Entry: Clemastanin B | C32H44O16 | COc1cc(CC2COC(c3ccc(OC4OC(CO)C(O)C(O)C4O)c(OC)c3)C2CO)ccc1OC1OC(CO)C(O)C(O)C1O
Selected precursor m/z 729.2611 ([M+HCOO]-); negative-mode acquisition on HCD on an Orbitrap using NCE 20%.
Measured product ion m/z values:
idx,m/z,norm. int.
1,161.0457,0.10
2,329.1376,0.79
3,329.1837,0.02
4,359.1479,1.00
5,521.2006,0.27
